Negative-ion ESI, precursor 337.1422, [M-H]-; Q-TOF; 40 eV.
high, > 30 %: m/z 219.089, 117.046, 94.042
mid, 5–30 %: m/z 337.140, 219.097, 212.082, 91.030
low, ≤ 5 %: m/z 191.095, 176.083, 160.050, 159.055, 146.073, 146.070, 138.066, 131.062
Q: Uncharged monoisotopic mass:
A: 338.1491
Q: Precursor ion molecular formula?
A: C17H17N6O2-
Q: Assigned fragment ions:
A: 219.089 C10H11N4O2-; 212.082 C12H10N3O-; 117.046 C7H5N2-; 94.042 C4H4N3-; 91.030 C5H3N2-
Q: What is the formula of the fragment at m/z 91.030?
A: C5H3N2-
Q: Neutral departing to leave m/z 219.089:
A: C7H6N2
Q: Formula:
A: C17H18N6O2
Q: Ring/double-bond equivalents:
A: 12
Q: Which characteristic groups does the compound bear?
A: amide; pyridine; imidazole; pyrimidine
Q: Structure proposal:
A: O=C(NC1CCOCC1Nc1ccncn1)c1ccn2cncc2c1
Q: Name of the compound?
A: N-[(3S,4S)-3-[(pyrimidin-4-yl)amino]oxan-4-yl]imidazo[1,5-a]pyridine-7-carboxamide
